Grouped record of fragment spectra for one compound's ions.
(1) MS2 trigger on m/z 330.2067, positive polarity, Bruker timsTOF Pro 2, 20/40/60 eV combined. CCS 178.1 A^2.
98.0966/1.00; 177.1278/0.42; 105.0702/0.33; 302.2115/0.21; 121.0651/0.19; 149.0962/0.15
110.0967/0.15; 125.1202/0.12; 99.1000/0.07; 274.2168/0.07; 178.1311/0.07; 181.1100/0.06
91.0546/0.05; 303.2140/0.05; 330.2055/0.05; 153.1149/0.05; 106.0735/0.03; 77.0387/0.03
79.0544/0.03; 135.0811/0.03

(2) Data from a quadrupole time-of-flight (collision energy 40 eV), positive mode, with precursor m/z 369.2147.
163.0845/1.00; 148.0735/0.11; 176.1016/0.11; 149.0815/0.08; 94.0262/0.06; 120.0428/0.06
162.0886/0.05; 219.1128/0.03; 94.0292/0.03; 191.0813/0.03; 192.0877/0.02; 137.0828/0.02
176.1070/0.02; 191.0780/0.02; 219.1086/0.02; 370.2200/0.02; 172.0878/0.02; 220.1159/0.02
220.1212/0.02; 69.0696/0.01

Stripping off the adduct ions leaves 346.2260 from 330.2067 as [M+H-NH3]+, 346.2255 from 369.2147 as [M+Na]+.
- Candidate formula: C20H30N2O3
- Annotate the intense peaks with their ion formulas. from the [M+Na]+ precursor, 163.0845 C7H12N2NaO+; 149.0815 C7H12NNaO+; 148.0735 C7H11NNaO+; 120.0428 C5H7NNaO+; 94.0262 C3H5NNaO+
- Identify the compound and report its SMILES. c1(C)ccc(C(C)C)c(OC(C)C(=O)N2CCC(C)CC2C(N)=O)c1
